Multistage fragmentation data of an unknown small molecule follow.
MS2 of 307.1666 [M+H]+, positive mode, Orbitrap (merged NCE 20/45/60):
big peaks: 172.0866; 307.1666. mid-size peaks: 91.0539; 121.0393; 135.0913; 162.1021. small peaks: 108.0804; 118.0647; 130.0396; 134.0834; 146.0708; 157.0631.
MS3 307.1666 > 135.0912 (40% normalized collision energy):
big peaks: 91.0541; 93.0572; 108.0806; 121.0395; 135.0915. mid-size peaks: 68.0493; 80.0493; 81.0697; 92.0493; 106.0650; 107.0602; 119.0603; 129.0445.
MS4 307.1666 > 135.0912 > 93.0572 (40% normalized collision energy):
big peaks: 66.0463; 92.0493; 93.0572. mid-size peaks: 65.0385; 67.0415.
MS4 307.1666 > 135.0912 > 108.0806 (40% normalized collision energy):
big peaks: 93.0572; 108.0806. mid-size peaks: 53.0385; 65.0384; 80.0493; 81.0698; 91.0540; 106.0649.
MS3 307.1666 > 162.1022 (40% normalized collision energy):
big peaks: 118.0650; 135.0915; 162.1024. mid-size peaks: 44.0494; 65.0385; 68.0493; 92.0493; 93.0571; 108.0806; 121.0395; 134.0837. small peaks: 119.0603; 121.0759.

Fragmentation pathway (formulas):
C17H19N6+ -(C9H8N4)-> C8H11N2+ -(C2H4N)-> C6H7N+
C17H19N6+ -(C9H8N4)-> C8H11N2+ -(CHN)-> C7H10N+
C17H19N6+ -(C8H7N3)-> C9H12N3+
Question: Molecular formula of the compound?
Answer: C17H18N6
Question: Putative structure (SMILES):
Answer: N#Cc1ccnc(N2CCN(c3cc(C4CC4)ncn3)CC2)c1
Question: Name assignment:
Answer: 2-[4-(6-Cyclopropylpyrimidin-4-yl)piperazin-1-yl]pyridine-4-carbonitrile
